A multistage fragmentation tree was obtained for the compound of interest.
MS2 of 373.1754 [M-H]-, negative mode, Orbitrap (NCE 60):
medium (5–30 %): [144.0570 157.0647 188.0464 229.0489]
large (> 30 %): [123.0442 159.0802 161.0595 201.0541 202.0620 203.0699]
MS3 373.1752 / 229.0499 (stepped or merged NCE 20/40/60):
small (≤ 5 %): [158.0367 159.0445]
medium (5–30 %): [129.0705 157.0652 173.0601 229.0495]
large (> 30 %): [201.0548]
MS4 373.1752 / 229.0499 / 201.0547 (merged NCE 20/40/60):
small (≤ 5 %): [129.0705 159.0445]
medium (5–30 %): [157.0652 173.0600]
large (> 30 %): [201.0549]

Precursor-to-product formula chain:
C20H25N2O5-, minus C7H16N2O gives C13H9O4-, minus CO gives C12H9O3-
FORMULA: C20H26N2O5
NAME: 2-(7-hydroxy-4,8-dimethyl-2-oxo-2H-chromen-3-yl)-N-[3-(4-morpholinyl)propyl]acetamide
SMILES: C(CNC(=O)Cc1c(C)c2ccc(O)c(C)c2oc1=O)CN1CCOCC1
